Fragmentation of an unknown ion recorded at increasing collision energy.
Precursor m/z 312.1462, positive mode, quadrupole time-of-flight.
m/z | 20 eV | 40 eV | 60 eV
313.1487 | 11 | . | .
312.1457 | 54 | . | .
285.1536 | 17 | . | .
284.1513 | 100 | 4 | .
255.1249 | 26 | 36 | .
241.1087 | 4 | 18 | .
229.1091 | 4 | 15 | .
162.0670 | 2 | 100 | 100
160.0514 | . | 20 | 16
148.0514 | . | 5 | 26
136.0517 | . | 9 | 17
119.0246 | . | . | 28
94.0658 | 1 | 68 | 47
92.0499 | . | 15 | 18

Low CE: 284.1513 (C15H18N5O+) most intense. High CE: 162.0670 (C8H8N3O+) most intense.
ADDUCT	[M+H]+
FRAGMENTS	284.1513 C15H18N5O+; 255.1249 C14H15N4O+; 241.1087 C13H13N4O+; 229.1091 C12H13N4O+; 162.0670 C8H8N3O+; 160.0514 C8H6N3O+; 148.0514 C7H6N3O+; 136.0517 C6H6N3O+
FORMULA	C16H17N5O2
SMILES	c1(C)cccc(C(=O)Nc2ccc(N3CCNC(=O)C3)nc2)n1
